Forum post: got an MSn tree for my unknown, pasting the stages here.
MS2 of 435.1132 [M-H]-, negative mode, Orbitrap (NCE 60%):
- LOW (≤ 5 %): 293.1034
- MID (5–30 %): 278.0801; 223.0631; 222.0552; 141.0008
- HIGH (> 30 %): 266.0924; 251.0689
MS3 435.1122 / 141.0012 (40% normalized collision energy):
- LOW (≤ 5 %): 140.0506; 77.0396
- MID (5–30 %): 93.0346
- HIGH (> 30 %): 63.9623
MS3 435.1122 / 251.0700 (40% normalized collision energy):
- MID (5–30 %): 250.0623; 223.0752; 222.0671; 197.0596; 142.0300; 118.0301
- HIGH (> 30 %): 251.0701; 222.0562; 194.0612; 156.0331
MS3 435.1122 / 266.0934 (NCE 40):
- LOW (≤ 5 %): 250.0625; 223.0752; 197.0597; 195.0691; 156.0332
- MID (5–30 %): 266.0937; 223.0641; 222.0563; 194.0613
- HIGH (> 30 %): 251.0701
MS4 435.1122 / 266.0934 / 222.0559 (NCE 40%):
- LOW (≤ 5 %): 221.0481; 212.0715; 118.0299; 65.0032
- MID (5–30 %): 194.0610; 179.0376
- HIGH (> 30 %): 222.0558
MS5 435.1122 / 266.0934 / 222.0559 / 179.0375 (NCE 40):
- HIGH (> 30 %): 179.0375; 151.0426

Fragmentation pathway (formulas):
C22H19N4O4S-, minus C16H14N4O2 gives C6H5O2S-
C22H19N4O4S-, minus C8H10NO2S gives C14H9N3O2-
C22H19N4O4S-, minus C7H7NO2S gives C15H12N3O2-, minus CH4N2 gives C14H8NO2-, minus C2H3O gives C12H5NO-
formula: C22H20N4O4S
smiles: c1(S(=O)(=O)N2CCc3nc4cc(-c5ccc(OC)cc5)[nH]n4c(=O)c3C2)ccccc1
